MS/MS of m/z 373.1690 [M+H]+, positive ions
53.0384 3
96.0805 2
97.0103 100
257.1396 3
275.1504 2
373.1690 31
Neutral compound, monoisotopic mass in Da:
372.1620
Provide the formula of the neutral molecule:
C19H24N4O2S
Proposed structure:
O=C(NCC1CCN(Cc2cccs2)CC1)c1cc(=O)[nH]c(C2CC2)n1
Which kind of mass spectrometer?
Orbitrap ID-X
CE:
merged NCE 15/20/30/60
